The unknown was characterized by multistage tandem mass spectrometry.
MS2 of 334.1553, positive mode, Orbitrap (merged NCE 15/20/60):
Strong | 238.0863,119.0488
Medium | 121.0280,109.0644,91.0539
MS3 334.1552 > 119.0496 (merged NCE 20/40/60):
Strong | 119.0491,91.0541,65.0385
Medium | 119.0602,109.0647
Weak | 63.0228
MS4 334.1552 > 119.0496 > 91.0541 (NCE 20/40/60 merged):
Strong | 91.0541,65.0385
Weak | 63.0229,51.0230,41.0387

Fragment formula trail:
C20H20N3O2+ -(C12H13N3O)-> C8H7O+ -(CO)-> C7H7+
What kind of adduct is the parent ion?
[M+H]+
What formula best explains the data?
C20H19N3O2
Predicted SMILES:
Cc1cccc(C(=O)Nc2ccc(C(=O)n3nc(C)cc3C)cc2)c1
